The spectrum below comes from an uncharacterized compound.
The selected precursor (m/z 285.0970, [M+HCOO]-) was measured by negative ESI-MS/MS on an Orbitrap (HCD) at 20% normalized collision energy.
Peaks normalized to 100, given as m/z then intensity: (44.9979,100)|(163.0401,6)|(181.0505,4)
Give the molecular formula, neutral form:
C12H16O5
Write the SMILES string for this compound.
C12(C)OC1C(O)C(C1OC1C(C)(C)O)=CC2=O
Identify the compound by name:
Acremine I
